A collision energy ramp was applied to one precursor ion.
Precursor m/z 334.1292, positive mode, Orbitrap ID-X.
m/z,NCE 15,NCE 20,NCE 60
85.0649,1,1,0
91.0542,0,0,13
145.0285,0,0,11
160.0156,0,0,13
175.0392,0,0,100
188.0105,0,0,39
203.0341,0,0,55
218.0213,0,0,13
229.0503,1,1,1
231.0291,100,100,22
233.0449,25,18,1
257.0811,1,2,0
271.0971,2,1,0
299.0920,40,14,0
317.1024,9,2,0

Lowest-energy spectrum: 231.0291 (C12H7O5+) on top. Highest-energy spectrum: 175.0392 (C10H7O3+) on top.
Ion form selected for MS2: [M+NH4]+
Suggest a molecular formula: C17H16O6
Compound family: Coumarins and derivatives / Furanocoumarins
What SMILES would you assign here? C=C(C)C(O)COc1c2ccoc2c(OC)c2oc(=O)ccc12
Record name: Apaensin
Which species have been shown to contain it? Angelica dahurica
